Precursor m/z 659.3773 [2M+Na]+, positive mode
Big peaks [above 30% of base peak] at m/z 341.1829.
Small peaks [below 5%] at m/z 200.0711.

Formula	C18H26N2O3
Fragments	341.1829 C18H26N2NaO3+
Smiles	COc1ccc(NC(=O)CCN2CCOC3CCCCC32)cc1
Instrument	Bruker timsTOF Pro 2
Collision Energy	40 eV
Ccs	262.3
